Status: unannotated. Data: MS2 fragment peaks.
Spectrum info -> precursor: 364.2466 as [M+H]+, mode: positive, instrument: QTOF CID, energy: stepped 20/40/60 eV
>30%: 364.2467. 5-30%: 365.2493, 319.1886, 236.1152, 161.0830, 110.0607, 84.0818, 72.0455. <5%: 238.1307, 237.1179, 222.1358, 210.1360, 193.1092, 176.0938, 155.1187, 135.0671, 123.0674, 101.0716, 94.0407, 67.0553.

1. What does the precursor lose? C2H7N (dimethylamine or ethylamine) to 319.1886
2. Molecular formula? C17H29N7O2
3. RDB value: 7
4. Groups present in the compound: methoxy, secondary amine, aniline nitrogen, urea, piperidine, pyrrolidine, pyrimidine
5. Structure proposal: COC1CN(c2ccnc(N)n2)CC1NC1CCN(C(=O)N(C)C)CC1
6. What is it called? rac-4-{[(3R,4S)-1-(2-aminopyrimidin-4-yl)-4-methoxypyrrolidin-3-yl]amino}-N,N-dimethylpiperidine-1-carboxamide
